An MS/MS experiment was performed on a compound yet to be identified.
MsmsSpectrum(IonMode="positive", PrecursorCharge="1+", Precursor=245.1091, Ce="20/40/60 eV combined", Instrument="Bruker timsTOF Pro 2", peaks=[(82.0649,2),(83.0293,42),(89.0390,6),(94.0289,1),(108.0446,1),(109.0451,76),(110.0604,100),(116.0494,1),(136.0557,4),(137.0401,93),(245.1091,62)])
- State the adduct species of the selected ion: [M+H]+
- Theoretical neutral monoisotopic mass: 244.1012
- What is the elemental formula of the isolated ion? C14H14FN2O+
- Major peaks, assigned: 137.0401 C8H6FO+; 136.0557 C8H7FN+; 109.0451 C7H6F+; 89.0390 C7H5+
- Deduce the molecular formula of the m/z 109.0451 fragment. C7H6F+
- Which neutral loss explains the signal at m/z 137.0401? C6H8N2
- Any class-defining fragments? 109.0451 = fluorobenzyl
- Which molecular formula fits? C14H13FN2O
- how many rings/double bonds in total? 9
- Groups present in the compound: amide, benzene ring, pyridine, aryl fluoride
- SMILES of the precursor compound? Cc1ccc(F)c(C(=O)Nc2ccncc2C)c1
